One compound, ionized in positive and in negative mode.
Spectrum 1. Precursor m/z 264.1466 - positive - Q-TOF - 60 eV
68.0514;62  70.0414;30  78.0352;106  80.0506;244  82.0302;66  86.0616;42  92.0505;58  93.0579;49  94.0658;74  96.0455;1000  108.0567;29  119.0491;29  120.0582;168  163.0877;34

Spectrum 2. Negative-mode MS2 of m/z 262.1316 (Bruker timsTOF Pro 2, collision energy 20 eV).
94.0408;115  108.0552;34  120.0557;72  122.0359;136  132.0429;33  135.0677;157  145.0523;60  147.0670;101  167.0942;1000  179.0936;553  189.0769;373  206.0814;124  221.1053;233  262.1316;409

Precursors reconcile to 263.1393 from 264.1466 as [M+H]+, 263.1389 from 262.1316 as [M-H]-.
Formula	C12H17N5O2
Fragments	from the [M-H]- precursor, 189.0769 C9H9N4O-, 179.0936 C8H11N4O-, 167.0942 C7H11N4O-, 135.0677 C6H7N4-, 122.0359 C5H4N3O-
Smiles	COC1CC(c2ncn[nH]2)N(Cc2cc(C)no2)C1
